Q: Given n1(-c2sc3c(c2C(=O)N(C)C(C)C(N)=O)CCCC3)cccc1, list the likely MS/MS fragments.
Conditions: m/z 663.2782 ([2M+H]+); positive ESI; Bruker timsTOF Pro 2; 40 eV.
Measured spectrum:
ProductMz  Int.
230.0639  49
287.1225  7
315.1164  100
